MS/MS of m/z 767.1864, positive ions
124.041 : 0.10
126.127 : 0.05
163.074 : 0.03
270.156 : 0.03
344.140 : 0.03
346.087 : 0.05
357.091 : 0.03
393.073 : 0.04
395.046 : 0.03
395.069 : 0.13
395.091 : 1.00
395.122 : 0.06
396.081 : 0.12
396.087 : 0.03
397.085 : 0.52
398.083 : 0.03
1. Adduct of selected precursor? [2M+Na]+
2. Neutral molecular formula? C18H17ClN4O3
3. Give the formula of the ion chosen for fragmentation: C36H34Cl2N8NaO6+
4. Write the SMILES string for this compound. Cc1noc(C)c1C(=O)N(Cc1nnc(-c2ccc(Cl)cc2)o1)C1CC1
5. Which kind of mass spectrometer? Bruker timsTOF Pro 2
6. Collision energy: 60 eV
7. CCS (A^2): 270.8
